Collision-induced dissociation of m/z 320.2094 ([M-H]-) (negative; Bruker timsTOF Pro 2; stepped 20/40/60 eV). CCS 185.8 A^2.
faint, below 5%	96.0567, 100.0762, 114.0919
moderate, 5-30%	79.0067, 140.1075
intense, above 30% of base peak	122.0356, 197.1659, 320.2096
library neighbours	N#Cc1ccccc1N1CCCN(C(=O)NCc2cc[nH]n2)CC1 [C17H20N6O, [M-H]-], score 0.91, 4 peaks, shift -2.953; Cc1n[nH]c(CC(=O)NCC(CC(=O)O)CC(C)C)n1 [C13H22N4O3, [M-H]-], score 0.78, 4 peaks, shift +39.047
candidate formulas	C16H27N5O2 (+0.6 ppm), C16H35NOS2 (+2.1 ppm), C15H32ClN3O2 (-5.1 ppm), C16H32FNO2S (+9.0 ppm); 10 CHNOPSFCl formulas within 10 ppm
formula	C16H27N5O2
fragments	197.1659 C11H21N2O-; 140.1075 C8H14NO-; 122.0356 C5H4N3O-; 100.0762 C5H10NO-; 96.0567 C4H6N3-
smiles	CC1CN(C(=O)C(C)(C)C)CC(C)N1C(=O)Cc1cnnn1C
